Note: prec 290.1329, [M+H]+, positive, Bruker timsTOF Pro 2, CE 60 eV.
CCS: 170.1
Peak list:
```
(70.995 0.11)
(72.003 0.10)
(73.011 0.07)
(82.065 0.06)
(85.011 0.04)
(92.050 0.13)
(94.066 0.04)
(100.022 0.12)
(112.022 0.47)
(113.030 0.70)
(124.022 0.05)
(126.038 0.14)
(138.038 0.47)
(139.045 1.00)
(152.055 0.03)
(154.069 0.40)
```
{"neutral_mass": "289.1249", "formula": "C15H19N3OS", "groups": "amide; pyridine; thiazole", "smiles": "CCC(C)(NC(=O)c1ccc(C)nc1)c1nc(C)cs1"}
